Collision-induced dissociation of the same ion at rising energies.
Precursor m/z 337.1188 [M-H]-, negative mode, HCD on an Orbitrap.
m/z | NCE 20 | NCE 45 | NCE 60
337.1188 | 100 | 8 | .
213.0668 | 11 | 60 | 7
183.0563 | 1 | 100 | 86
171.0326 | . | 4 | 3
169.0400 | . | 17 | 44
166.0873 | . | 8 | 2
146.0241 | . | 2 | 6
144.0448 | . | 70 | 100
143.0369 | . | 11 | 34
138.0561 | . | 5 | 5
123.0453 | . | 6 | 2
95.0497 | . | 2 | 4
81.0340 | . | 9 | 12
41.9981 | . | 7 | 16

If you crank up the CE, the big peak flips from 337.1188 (C19H17N2O4-) to 144.0448 (C9H6NO-).
Q: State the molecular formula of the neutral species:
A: C19H18N2O4
Q: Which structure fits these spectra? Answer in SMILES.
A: Cc1ccc(C2COCCN2C(=O)c2c[nH]c(=O)c3ccccc23)o1
